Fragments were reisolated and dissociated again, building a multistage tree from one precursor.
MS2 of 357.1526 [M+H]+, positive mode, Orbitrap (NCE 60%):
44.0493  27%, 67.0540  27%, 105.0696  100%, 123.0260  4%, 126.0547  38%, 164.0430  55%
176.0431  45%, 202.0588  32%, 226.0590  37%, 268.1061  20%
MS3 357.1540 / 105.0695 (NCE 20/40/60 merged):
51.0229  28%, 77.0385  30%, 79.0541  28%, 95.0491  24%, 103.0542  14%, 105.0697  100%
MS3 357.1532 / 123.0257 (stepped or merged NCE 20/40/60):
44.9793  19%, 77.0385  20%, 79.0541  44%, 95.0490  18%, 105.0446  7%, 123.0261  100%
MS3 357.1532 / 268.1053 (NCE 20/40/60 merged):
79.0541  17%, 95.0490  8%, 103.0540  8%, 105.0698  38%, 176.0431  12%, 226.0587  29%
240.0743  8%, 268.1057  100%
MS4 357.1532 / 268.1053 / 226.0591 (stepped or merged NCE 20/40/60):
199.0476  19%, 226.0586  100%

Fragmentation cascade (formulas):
C16H20F3N4O2+, minus C8H11F3N4O2 gives C8H9+
C16H20F3N4O2+, minus C3H7NO2 gives C13H13F3N3+, minus C3H6 gives C10H7F3N3+
What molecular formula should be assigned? C16H19F3N4O2
Structure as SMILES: CN1CC2(CC3CCC(C2)N3c2nccc(C(F)(F)F)n2)OCC1=O
